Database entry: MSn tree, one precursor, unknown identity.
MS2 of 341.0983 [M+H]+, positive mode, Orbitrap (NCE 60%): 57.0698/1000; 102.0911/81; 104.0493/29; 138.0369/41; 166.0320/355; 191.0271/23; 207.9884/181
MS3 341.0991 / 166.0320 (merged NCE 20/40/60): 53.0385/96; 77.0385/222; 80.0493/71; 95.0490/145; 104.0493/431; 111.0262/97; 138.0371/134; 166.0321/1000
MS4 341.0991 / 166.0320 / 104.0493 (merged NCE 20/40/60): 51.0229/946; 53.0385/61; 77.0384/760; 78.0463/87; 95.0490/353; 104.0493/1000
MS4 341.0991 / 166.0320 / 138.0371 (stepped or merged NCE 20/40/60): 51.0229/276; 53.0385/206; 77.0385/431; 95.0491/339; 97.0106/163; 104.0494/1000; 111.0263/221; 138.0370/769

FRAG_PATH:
C15H21N2O3S2+, minus C7H13NO2S gives C8H8NOS+, minus CH2OS gives C7H6N+
C15H21N2O3S2+, minus C7H13NO2S gives C8H8NOS+, minus CO gives C7H8NS+
{"formula": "C15H20N2O3S2", "smiles": "COC(=O)c1c(NC(=S)NC(=O)C(C)(C)C)sc2c1CCC2"}
